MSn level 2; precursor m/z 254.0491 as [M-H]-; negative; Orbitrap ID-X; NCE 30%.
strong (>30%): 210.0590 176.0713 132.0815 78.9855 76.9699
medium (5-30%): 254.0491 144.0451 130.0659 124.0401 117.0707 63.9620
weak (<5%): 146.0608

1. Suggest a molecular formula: C11H13NO4S
2. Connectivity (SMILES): CS(=O)(=O)N1CC(CC(=O)O)c2ccccc21
